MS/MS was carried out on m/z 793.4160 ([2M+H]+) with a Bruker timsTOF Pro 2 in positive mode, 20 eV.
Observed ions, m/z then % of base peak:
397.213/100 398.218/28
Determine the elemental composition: C23H28N2O4
What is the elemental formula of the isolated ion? C46H57N4O8+
Ring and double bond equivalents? 11
